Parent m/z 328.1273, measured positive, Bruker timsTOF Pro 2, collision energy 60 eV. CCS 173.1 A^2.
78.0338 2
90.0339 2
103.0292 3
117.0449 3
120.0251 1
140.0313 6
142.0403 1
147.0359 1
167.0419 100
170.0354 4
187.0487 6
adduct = [M+H]+
formula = C15H16F3N3O2
precursor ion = C15H17F3N3O2+
smiles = C1(NC(=O)c2c(C(F)(F)F)nc3ccccn23)CCC(O)CC1
